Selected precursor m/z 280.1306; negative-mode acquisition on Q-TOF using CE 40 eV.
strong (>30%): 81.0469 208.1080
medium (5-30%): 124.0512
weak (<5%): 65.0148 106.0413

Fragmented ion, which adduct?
[M-H]-
Neutral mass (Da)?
281.1376
Parent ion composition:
C13H18N3O4-
Propose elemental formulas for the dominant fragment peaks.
208.1080 C10H14N3O2-, 124.0512 C5H6N3O-, 81.0469 C4H5N2-
What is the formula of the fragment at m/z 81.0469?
C4H5N2-
How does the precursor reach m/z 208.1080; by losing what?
C3H4O2
Which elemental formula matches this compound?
C13H19N3O4
Note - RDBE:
6
Substructure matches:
carboxylic acid; amide; imidazole
Molecular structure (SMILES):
Cc1nc(C(=O)N(CCC(=O)O)CC2CCCO2)c[nH]1
